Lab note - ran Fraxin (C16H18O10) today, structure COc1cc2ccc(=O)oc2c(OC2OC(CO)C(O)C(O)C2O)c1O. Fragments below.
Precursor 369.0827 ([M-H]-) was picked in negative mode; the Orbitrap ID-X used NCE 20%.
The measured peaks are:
moz: 206.022, relInt: 30, assignment: C10H6O5-
moz: 207.029, relInt: 999, assignment: C10H7O5-
moz: 300.026, relInt: 51, assignment: C15H8O7-
moz: 369.080, relInt: 901, assignment: C16H17O10-
